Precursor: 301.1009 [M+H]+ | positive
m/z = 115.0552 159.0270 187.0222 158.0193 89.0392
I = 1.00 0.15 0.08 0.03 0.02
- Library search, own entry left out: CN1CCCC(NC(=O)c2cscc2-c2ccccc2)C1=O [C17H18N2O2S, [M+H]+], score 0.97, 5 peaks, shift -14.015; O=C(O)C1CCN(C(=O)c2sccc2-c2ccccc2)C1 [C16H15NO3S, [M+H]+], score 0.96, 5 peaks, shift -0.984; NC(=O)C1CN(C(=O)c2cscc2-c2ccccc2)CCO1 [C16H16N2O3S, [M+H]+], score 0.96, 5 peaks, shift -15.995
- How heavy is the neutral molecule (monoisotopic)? 300.0932
- Give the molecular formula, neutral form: C16H16N2O2S
- Calculate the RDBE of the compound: 10
- What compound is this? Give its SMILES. CN1CCN(C(=O)c2cscc2-c2ccccc2)CC1=O
- Instrument: Bruker timsTOF Pro 2
- Collision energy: 60 eV
- Collision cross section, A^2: 166.6
